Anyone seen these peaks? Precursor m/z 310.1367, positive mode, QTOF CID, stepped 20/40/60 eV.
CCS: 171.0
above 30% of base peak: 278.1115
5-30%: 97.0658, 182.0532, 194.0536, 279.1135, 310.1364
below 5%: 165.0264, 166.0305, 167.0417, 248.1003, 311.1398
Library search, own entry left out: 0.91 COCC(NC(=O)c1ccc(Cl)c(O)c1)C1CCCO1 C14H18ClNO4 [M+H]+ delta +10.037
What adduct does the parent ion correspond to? [M+H]+
What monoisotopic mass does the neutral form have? 309.1289
Based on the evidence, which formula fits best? C15H17F2N3O2
Losses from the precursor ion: CH4O (methanol) to 278.1115
Top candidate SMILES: COC1(CNc2ncnc3cc(F)c(F)cc23)CCOCC1
